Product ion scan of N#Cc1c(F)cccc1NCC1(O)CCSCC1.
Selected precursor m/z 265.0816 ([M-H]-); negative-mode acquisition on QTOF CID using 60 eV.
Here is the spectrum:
dominant at m/z 115.030 [C7H3N2-], 120.026 [C7H3FN-], 135.036 [C7H4FN2-].
intermediate at m/z 87.011 [C6HN-], 88.020, 100.019 [C7H2N-], 113.014 [C7HN2-], 114.022 [C7H2N2-].
CCS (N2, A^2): 158.9
